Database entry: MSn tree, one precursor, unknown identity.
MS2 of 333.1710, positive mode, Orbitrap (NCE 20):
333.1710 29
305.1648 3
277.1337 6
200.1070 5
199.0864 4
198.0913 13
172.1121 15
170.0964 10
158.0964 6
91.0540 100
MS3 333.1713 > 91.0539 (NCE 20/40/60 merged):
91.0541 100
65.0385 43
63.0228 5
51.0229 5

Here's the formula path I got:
C20H21N4O+ -(C13H14N4O)-> C7H7+
{"adduct": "[M+H]+", "formula": "C20H20N4O", "smiles": "c1(C(=O)NCc2ccccc2)nnn(-c2ccc(C)cc2)c1C1CC1"}
